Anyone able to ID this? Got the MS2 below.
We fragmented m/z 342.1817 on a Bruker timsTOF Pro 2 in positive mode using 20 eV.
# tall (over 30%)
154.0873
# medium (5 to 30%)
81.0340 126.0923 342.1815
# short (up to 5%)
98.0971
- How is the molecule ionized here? [M+H]+
- what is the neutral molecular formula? C19H23N3O3
- Which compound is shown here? N-[(furan-2-yl)methyl]-2-(2-oxoazepan-1-yl)-N-[(pyridin-3-yl)methyl]acetamide
- Translate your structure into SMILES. O=C1CCCCCN1CC(=O)N(Cc1cccnc1)Cc1ccco1
